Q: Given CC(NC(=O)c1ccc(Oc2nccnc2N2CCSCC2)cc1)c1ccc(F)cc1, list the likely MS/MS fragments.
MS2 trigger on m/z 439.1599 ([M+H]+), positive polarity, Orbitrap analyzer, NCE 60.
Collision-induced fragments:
95.0491 3 = C6H7O+
97.0397 3 = C4H5N2O+
103.0542 52 = C8H7+
123.0605 100 = C8H8F+
152.0278 4 = C6H6N3S+
153.0356 11
200.0821 5 = C11H10N3O+
243.0878 11 = C12H11N4O2+
257.1035 4 = C13H13N4O2+
289.0757 2 = C13H13N4O2S+
